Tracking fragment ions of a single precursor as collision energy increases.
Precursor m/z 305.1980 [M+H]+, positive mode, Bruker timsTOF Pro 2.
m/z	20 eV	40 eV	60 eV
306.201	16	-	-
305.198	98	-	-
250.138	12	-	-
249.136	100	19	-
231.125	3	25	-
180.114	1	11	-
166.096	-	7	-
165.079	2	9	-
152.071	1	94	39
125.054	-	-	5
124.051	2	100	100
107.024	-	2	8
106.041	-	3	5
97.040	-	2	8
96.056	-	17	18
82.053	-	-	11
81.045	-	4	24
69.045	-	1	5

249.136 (C12H17N4O2+) rules the low-energy spectrum, and 124.051 (C5H6N3O+) rules the high-energy one.
1. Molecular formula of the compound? C16H24N4O2
2. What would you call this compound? N-[1-(butan-2-yl)-5-methyl-1H-pyrazol-4-yl]-5-tert-butyl-1,2-oxazole-3-carboxamide
3. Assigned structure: CCC(C)n1ncc(NC(=O)c2cc(C(C)(C)C)on2)c1C
